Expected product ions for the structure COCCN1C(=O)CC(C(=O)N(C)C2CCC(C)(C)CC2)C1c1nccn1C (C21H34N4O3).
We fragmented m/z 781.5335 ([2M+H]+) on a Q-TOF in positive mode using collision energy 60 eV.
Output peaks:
big peaks (30-100%): [391.2718 [C21H35N4O3+]]
mid-size peaks (5-30%): [141.1485 149.0726 [C8H9N2O+] 168.1133 [C8H14N3O+] 168.1397 [C10H18NO+] 224.1378 [C11H18N3O2+] 281.1604 [C13H21N4O3+] 359.2455 [C20H31N4O2+]]
small peaks (0-5%): [111.1169 [C8H15+]]
Ion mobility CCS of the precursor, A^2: 289.6
